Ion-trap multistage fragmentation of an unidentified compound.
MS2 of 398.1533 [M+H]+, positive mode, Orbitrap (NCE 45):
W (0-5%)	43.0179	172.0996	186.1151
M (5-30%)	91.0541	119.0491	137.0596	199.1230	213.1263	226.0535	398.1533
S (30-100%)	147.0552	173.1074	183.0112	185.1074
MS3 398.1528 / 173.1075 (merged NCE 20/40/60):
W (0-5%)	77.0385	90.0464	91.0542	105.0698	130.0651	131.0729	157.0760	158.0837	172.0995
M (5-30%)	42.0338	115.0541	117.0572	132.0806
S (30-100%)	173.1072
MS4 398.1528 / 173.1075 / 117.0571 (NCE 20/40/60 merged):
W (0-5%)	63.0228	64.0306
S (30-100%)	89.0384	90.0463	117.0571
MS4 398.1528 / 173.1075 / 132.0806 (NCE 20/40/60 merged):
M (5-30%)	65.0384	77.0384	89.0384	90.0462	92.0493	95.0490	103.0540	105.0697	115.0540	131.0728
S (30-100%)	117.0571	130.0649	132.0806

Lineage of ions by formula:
C21H24N3O3S+, minus C10H11NO3S gives C11H13N2+, minus C2H3N gives C9H10N+
Q: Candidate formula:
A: C21H23N3O3S
Q: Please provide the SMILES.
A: CC(=O)c1ccc(S(=O)(=O)NCCn2nc(C)c(-c3ccccc3)c2C)cc1
